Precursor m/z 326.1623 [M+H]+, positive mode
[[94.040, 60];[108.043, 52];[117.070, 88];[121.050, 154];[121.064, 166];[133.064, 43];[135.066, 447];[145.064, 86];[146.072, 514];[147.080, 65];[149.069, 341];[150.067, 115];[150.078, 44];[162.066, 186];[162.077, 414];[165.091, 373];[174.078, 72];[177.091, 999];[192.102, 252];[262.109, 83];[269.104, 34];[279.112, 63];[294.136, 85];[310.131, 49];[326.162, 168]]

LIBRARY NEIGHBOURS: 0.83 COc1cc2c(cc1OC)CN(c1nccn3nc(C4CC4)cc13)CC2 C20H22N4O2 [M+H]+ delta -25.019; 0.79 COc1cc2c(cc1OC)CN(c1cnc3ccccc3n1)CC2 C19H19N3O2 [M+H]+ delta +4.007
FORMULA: C17H19N5O2
SMILES: COc1cc2c(cc1OC)CN(c1nccn3c(C)nnc13)CC2
INSTRUMENT: Orbitrap ID-X
COLLISION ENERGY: NCE 45%
